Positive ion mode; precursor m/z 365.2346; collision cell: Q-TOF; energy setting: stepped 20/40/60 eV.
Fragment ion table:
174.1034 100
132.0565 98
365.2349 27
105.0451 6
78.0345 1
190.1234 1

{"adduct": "[M+H]+", "fragments": "174.1034 C10H12N3+, 132.0565 C7H6N3+", "formula": "C22H28N4O", "groups": "tertiary amine, benzene ring, pyridine, piperidine, pyrazole", "smiles": "CC(C)n1ncc2cc(CN3CCC(OCc4ccccc4)CC3)cnc21"}
